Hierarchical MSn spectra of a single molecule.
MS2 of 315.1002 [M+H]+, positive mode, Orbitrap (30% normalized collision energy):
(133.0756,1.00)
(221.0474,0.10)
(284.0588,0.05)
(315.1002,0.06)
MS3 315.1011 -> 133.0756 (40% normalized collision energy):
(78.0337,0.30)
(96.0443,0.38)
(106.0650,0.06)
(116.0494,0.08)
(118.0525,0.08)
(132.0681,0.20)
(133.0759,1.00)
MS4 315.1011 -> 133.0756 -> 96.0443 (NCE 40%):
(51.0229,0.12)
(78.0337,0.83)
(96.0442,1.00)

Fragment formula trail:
C16H16ClN4O+ -(C8H7ClN2O)-> C8H9N2+
Give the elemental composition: C16H15ClN4O
Q: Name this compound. 6-chloro-N-methyl-N-[1-(pyridin-2-yl)azetidin-3-yl]-1,3-benzoxazol-2-amine
Report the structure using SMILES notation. Clc1ccc2nc(N(C)C3CN(c4ccccn4)C3)oc2c1
